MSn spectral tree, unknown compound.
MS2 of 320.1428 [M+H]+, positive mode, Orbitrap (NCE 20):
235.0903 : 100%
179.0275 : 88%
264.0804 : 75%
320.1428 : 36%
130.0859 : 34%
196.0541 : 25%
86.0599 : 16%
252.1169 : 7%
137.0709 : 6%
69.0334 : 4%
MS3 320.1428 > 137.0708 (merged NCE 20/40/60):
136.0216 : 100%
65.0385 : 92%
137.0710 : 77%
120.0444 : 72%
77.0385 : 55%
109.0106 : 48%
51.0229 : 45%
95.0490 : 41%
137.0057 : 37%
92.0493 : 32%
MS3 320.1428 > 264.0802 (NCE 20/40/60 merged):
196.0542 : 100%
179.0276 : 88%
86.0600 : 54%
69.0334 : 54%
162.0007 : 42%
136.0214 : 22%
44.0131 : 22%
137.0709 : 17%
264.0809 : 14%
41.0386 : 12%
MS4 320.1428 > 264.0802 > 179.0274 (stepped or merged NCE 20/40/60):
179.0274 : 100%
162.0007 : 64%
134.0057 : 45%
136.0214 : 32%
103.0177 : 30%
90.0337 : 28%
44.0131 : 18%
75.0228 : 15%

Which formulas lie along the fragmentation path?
C16H22N3O2S+ -(C9H13NOS)-> C7H9N2O+
C16H22N3O2S+ -(C4H8)-> C12H14N3O2S+ -(C4H7NO)-> C8H7N2OS+
Empirical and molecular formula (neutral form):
C16H21N3O2S
What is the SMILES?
c1(NC(=S)NC(=O)C2CC2)ccc(C(=O)NC(C)(C)C)cc1
Putative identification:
N-tert-butyl-4-{[(cyclopropylcarbonyl)carbamothioyl]amino}benzamide
